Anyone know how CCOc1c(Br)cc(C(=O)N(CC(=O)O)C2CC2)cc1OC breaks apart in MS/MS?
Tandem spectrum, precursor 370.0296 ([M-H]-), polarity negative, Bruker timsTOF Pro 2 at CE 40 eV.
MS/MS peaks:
LARGE, >30%: 78.9188 [Br-]
MEDIUM, 5-30%: 203.0589 [C11H9NO3-],216.0662 [C12H10NO3-]
SMALL, <5%: 176.0358,188.0358
CCS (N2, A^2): 177.7
